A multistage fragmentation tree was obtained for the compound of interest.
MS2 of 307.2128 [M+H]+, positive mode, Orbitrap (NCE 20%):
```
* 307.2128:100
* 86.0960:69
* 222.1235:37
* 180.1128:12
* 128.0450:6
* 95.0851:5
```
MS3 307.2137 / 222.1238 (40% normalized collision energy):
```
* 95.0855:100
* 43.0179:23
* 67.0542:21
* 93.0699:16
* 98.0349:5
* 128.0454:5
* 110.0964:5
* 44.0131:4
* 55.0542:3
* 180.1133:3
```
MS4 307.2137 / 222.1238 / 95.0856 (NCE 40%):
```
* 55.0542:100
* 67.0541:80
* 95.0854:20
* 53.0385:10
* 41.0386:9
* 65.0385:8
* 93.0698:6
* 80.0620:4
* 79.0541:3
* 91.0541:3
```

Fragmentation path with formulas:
C16H27N4O2+, minus C5H11N gives C11H16N3O2+, minus C4H5N3O2 gives C7H11+
{"formula": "C16H26N4O2", "smiles": "C(=O)(NCC1(N2CCCCC2)CCCCC1)c1noc(C)n1"}
